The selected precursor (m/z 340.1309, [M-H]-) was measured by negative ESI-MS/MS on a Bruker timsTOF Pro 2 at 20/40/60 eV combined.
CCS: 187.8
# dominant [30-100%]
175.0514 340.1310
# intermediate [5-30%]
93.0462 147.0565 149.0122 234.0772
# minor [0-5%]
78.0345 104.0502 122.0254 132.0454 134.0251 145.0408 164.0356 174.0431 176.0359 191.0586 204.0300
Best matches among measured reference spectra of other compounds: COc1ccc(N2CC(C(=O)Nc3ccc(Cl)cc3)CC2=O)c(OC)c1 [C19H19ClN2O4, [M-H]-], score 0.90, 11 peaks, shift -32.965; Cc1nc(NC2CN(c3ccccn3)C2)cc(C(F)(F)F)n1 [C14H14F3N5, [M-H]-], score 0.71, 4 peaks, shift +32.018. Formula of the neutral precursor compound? C18H19N3O4. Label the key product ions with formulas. 234.0772 C12H12NO4-; 175.0514 C9H7N2O2-; 164.0356 C8H6NO3-; 147.0565 C8H7N2O-; 93.0462 C5H5N2-. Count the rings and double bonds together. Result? 11. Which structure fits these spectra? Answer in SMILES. COc1ccc(N2CC(C(=O)Nc3ccncc3)CC2=O)c(OC)c1.
